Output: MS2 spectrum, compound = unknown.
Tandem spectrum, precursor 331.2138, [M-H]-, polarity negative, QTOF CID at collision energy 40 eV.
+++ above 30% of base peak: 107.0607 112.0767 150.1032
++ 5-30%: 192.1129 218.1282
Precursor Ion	C18H27N4O2-
Fragments	218.1282 C12H16N3O-, 192.1129 C10H14N3O-, 150.1032 C8H12N3-, 112.0767 C6H10NO-, 107.0607 C6H7N2-
Formula	C18H28N4O2
Rdbe	7
Groups	amide; pyridine
Smiles	Cc1cccc(NCCNC(=O)CC(C)NC(=O)C2CCCC2)n1
